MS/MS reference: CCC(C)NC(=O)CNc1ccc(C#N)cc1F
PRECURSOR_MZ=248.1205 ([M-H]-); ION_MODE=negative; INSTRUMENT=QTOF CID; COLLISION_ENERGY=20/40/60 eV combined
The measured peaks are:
strong (>30%): 100.019 120.025 228.115
medium (5-30%): 175.030
